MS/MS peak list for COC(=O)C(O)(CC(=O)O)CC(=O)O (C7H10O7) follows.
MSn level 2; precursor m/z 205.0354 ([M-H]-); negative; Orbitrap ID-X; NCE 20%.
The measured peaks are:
strong (>30%): 87.008 [C3H3O3-] 111.008 [C5H3O3-]
medium (5-30%): 143.035 [C6H7O4-] 205.035 [C7H9O7-]
weak (<5%): 173.009 [C6H5O6-]
